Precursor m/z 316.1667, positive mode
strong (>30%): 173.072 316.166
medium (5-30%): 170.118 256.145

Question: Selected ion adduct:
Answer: [M+H]+
Question: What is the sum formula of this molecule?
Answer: C17H21N3O3
Question: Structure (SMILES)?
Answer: COC(=O)C1CCCCN1CCn1cnc2ccccc2c1=O
Question: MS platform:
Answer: Bruker timsTOF Pro 2
Question: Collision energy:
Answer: 20 eV
Question: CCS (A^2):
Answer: 169.7
